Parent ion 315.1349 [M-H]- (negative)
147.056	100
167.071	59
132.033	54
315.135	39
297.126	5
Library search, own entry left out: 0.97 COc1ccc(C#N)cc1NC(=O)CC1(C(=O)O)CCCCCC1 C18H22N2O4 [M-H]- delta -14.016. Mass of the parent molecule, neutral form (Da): 316.1423. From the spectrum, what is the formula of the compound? C17H20N2O4. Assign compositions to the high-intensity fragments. 297.126 C17H17N2O3-, 167.071 C9H11O3-, 147.056 C8H7N2O-, 132.033 C7H4N2O-. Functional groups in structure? carboxylic acid; amide; methoxy; nitrile; benzene ring. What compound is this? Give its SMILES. COc1ccc(C#N)cc1NC(=O)CC1(C(=O)O)CCCCC1. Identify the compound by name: 1-{[(5-cyano-2-methoxyphenyl)carbamoyl]methyl}cyclohexane-1-carboxylic acid. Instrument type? Bruker timsTOF Pro 2. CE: 20 eV. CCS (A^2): 252.2.
